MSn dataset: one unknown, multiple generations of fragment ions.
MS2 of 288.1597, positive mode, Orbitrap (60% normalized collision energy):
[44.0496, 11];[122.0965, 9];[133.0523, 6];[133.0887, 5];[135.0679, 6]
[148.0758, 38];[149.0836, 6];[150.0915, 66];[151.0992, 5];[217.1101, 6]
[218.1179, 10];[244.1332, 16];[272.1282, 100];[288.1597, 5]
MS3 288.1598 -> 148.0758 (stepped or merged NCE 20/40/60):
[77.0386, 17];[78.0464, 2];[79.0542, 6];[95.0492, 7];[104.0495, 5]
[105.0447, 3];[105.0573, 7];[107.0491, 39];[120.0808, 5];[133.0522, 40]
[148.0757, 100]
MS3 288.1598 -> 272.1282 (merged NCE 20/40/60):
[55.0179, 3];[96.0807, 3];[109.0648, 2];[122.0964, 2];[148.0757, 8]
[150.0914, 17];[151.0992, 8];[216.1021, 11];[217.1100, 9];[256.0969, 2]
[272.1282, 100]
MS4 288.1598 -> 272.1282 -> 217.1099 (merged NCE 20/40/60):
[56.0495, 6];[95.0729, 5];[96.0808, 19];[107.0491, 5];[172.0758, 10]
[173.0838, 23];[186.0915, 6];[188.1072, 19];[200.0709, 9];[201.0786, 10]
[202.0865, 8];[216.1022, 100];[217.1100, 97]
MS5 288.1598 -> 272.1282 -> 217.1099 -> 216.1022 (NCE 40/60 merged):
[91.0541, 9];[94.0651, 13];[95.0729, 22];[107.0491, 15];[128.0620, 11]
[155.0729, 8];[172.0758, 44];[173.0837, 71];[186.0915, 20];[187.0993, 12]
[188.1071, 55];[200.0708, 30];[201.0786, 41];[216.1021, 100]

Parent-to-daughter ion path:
C17H22NO3+ -(C8H12O2)-> C9H10NO+
C17H22NO3+ -(CH4)-> C16H18NO3+ -(C3H3O)-> C13H15NO2+ -(H)-> C13H14NO2+
Which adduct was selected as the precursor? [M+H]+. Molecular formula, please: C17H21NO3. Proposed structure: COc1ccc(C23CCC(=O)C=C2N(C)CC3)cc1OC. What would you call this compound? D7-Mesembrenone.
